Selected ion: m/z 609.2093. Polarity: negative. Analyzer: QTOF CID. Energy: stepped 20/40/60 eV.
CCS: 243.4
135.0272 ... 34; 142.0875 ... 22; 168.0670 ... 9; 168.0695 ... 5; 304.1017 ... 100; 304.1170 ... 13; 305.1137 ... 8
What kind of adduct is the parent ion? [2M-H]-. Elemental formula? C16H19NO3S. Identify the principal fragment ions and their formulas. 304.1017 C16H18NO3S-, 142.0875 C7H12NO2-, 135.0272 C8H7S-. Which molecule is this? 4-(2,3-dihydro-1-benzothiophene-3-amido)cyclohexane-1-carboxylic acid. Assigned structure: O=C(O)C1CCC(NC(=O)C2CSc3ccccc32)CC1.
